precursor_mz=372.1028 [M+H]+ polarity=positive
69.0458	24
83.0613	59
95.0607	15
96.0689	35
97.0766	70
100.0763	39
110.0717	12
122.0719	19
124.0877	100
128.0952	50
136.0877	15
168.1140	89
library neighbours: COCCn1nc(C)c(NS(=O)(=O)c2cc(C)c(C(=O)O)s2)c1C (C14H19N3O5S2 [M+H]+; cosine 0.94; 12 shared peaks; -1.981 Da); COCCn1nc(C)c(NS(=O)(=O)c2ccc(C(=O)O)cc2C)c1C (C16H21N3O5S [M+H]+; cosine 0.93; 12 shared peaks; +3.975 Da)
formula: C15H18FN3O5S
fragments: 110.0717 C5H8N3+, 97.0766 C5H9N2+, 96.0689 C5H8N2+, 95.0607 C5H7N2+
groups: carboxylic acid; methoxy; sulfonamide; benzene ring; pyrazole; aryl fluoride
smiles: COCCn1nc(C)c(NS(=O)(=O)c2ccc(C(=O)O)cc2F)c1C
name: 3-fluoro-4-{[1-(2-methoxyethyl)-3,5-dimethyl-1H-pyrazol-4-yl]sulfamoyl}benzoic acid
instrument: Bruker timsTOF Pro 2
collision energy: 40 eV
ccs: 184.5
